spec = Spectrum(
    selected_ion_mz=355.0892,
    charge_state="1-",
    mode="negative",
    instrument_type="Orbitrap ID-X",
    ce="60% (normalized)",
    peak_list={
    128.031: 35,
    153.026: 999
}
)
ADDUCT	[M+Cl]-
FORMULA	C14H14F2N6O
SMILES	Cn1ncc2c(NCCO)nc(Nc3ccc(F)c(F)c3)nc21
